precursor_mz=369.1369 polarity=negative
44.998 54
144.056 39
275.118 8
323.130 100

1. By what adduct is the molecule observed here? [M+HCOO]-
2. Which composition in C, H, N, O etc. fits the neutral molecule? C18H17FN4O
3. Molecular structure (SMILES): c1(C(=O)NCCn2cc(-c3ccccc3)nn2)cccc(C)c1F
4. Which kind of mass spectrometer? Orbitrap ID-X
5. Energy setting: 15% (normalized)
